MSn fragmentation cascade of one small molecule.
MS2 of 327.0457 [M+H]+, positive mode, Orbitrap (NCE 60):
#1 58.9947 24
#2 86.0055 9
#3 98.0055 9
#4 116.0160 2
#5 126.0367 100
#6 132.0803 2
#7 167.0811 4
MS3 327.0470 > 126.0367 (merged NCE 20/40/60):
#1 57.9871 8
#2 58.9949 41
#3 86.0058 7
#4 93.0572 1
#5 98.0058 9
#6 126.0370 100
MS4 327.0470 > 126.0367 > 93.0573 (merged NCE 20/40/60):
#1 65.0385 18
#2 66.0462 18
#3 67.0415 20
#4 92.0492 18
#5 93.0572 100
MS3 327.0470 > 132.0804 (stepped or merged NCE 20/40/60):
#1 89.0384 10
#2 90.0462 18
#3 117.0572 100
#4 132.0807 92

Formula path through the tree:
C13H15N2O4S2+ -(C7H7NO4S)-> C6H8NS+ -(HS)-> C6H7N+
{"formula": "C13H14N2O4S2", "smiles": "CC(C)(NS(=O)(=O)c1cccc(C(=O)O)c1)c1nccs1"}
